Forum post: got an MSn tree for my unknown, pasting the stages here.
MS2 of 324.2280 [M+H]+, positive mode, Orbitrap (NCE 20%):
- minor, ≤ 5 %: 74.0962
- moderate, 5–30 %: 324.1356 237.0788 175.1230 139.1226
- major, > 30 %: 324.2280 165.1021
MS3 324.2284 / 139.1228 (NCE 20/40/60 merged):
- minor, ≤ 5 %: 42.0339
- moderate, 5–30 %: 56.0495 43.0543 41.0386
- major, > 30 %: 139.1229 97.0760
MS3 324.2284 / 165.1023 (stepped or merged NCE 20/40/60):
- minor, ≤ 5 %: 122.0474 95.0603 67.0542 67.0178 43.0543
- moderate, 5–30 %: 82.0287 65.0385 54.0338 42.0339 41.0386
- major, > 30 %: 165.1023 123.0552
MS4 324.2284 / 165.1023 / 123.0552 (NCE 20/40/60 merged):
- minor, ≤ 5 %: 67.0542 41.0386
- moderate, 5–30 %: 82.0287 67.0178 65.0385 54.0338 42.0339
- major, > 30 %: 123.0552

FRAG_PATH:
C17H30N3O3+, minus C9H15NO3 gives C8H15N2+
C17H30N3O3+, minus C8H17NO2 gives C9H13N2O+, minus C3H6 gives C6H7N2O+
1. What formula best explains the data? C17H29N3O3
2. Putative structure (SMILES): CCCn1nc(C)c(C(=O)NCC(CC)(CC)C(=O)OC)c1C
